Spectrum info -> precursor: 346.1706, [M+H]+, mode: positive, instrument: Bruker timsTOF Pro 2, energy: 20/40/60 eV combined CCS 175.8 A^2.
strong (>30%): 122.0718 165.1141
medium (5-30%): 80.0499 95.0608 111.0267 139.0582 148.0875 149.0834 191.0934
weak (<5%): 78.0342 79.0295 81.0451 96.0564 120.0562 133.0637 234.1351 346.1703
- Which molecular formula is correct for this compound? C17H23N5OS
- Annotation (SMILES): Cc1ccc(CC(C)NC(=O)N2CCN(c3ncccn3)CC2)s1
